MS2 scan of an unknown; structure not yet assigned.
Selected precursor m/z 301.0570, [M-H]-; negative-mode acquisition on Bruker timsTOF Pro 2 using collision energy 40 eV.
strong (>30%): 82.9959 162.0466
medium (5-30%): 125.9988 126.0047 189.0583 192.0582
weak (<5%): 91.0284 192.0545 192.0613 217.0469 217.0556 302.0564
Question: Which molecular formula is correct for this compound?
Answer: C14H11FN4OS
Question: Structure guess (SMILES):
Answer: O=C(NCc1nc(-c2ccc(F)cc2)n[nH]1)c1cccs1
